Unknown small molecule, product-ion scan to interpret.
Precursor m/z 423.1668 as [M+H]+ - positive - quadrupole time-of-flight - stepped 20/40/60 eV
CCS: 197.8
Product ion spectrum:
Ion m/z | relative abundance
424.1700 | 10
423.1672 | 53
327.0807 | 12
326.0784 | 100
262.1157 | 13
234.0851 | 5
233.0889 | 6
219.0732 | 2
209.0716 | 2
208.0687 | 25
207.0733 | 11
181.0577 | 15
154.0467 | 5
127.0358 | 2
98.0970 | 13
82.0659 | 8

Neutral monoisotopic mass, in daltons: 422.1588. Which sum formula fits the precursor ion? C20H25F2N4O2S+. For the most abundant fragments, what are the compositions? 326.0784 C14H14F2N3O2S+, 181.0577 C9H7F2N2+, 98.0970 C6H12N+. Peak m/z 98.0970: C6H12N+. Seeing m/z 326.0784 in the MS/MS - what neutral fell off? C6H11N. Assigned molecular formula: C20H24F2N4O2S. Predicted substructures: sulfonamide, benzene ring, piperidine, pyrrolidine, imidazole, aryl fluoride. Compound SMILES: c1(F)cc(-c2cnc(C3CCN(S(=O)(=O)N4CC5CCC4C5)CC3)[nH]2)ccc1F.
